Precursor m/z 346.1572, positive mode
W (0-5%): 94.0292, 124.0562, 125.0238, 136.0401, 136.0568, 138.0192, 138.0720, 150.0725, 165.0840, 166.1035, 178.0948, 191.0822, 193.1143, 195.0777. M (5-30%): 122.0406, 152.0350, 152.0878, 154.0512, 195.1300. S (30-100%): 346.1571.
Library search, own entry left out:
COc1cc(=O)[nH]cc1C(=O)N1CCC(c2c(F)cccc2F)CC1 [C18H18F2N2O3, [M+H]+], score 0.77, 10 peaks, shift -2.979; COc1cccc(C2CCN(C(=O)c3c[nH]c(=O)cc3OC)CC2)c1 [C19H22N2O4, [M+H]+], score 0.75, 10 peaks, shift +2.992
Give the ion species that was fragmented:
[M+H]+
Exact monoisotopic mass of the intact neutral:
345.1489
Which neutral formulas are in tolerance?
C19H24NO3P (+1.6 ppm), C18H20FN3O3 (+3.1 ppm), C13H21ClFN7O (+5.5 ppm), C21H19N3O2 (+6.4 ppm); 58 CHNOPSFCl formulas within 10 ppm
Which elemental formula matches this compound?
C18H20FN3O3
How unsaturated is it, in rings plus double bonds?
10
Name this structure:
5-[4-(2-fluorophenyl)-2-methylpiperazine-1-carbonyl]-4-methoxy-1,2-dihydropyridin-2-one
SMILES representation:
COc1cc(=O)[nH]cc1C(=O)N1CCN(c2ccccc2F)CC1C
Instrument:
Bruker timsTOF Pro 2
Which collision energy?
20/40/60 eV combined
CCS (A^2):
187.6
